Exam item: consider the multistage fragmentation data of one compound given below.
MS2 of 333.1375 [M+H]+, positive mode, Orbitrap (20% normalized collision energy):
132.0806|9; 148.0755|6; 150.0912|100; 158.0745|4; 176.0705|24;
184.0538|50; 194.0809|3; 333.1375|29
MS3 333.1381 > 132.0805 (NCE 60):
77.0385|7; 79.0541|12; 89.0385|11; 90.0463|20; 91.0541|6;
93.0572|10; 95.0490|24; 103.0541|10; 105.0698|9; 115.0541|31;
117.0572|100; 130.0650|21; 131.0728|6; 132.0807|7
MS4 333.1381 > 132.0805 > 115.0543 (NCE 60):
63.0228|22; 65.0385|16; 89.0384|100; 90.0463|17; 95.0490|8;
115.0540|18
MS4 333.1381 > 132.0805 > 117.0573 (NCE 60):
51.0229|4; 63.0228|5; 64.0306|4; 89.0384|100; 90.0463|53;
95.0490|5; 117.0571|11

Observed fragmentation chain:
C16H21N4O2S+ -(C7H11N3O2S)-> C9H10N+ -(H3N)-> C9H7+
C16H21N4O2S+ -(C7H11N3O2S)-> C9H10N+ -(CH3)-> C8H7N+
formula	C16H20N4O2S
smiles	CCCCc1nnc(NC(=O)N2CC(CO)c3ccccc32)s1
